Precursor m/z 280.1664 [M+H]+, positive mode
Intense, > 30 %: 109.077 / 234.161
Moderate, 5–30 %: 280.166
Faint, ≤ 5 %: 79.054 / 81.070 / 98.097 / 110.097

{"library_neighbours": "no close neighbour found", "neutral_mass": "279.1583", "candidate_formulas": "C14H21N3O3 (+3.0 ppm), C12H18FN7 (-5.9 ppm), C14H24ClF2N (+9.3 ppm); 12 CHNOPSFCl formulas within 10 ppm", "formula": "C14H21N3O3", "fragments": "234.161 C13H20N3O+, 110.097 C7H12N+, 109.077 C6H9N2+, 98.097 C6H12N+, 81.070 C6H9+", "neutral_losses": "CH2O2 (formic acid (or H2O + CO)) to 234.161", "smiles": "Cc1cc(C)n(CC(=O)NC2(C(=O)O)CCCCC2)n1", "instrument": "Bruker timsTOF Pro 2", "collision_energy": "20/40/60 eV combined", "ccs": "166.1"}
